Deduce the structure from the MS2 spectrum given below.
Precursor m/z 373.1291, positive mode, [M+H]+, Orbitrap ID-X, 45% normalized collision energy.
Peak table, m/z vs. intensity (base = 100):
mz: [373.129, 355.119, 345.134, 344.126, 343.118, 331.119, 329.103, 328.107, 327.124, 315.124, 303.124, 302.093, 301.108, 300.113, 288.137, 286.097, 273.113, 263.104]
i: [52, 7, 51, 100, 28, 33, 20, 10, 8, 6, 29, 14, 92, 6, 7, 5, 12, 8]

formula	C21H16N4O3
smiles	CC(=O)c1oc2nc3c(c(C)nn3-c3ccccc3)c(-c3ccco3)c2c1N
